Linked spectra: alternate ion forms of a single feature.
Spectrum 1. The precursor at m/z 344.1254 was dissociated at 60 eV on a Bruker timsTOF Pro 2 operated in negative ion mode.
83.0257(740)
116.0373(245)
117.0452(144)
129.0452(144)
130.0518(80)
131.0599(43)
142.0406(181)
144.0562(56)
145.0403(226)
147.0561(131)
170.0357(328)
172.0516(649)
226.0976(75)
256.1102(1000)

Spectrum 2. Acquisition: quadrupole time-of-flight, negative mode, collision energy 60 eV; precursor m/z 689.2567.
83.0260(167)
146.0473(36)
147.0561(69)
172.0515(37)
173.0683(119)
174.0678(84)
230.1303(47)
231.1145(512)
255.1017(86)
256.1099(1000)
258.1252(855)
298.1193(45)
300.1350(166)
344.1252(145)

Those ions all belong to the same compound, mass 345.1327 from 344.1254 as [M-H]-, 345.1320 from 689.2567 as [2M-H]-.
{"formula": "C17H19N3O5", "fragments": "from the [M-H]- precursor, 256.1102 C14H14N3O2-, 172.0516 C9H6N3O-, 170.0357 C9H4N3O-, 116.0373 C4H6NO3-, 83.0257 C3H3N2O-", "smiles": "o1nc(-c2cccc(C(=O)N(CC(=O)O)C3CCOCC3)c2)nc1C"}
